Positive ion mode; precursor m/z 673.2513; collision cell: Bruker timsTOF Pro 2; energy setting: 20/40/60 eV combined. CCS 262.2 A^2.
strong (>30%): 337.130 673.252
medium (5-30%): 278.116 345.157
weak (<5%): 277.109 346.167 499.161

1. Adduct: [2M+H]+
2. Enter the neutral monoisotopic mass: 336.1222
3. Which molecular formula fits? C18H16N4O3
4. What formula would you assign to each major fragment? 337.130 C18H17N4O3+, 277.109 C16H13N4O+
5. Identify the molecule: 2-(4-{2-[4-(1-methyl-1H-pyrazol-4-yl)pyrimidin-2-yl]ethenyl}phenoxy)acetic acid
6. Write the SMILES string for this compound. Cn1cc(-c2ccnc(C=Cc3ccc(OCC(=O)O)cc3)n2)cn1
